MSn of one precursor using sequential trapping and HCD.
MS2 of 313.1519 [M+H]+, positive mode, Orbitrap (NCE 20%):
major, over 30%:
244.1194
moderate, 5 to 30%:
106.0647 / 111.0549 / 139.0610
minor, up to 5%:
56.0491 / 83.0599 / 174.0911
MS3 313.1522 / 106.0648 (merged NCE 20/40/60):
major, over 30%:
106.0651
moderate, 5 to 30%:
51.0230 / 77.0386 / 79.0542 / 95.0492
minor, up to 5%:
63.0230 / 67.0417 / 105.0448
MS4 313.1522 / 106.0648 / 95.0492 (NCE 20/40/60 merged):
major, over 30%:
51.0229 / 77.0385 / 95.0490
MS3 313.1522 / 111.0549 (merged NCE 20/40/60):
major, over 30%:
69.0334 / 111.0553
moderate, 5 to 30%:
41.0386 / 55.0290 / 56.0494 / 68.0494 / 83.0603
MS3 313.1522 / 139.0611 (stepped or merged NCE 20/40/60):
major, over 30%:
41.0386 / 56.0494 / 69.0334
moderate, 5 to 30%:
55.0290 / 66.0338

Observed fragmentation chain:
C14H17N8O+, minus C7H9N7O gives C7H8N+
C14H17N8O+, minus C9H10N4 gives C5H7N4O+
formula	C14H16N8O
smiles	n1ncn(CCCC(=O)Nc2ccc(Cn3cncn3)cc2)n1
